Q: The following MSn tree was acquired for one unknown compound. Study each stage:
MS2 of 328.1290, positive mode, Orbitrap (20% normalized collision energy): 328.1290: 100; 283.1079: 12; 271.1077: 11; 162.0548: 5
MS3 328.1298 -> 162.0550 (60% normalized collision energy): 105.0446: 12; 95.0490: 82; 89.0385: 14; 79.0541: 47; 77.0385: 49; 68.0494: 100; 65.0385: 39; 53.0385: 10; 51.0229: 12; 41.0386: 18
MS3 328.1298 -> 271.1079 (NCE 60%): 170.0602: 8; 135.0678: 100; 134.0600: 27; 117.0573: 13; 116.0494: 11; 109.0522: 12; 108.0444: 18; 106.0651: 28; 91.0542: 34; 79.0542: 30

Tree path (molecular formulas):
C17H18N3O4+ -(C8H10N2O2)-> C9H8NO2+
C17H18N3O4+ -(C2H3NO)-> C15H15N2O3+
- What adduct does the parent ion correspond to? [M+H]+
- Determine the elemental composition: C17H17N3O4
- Structural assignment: NC(=O)COc1ccc(NC(=O)c2cc(C3CC3)[nH]c(=O)c2)cc1
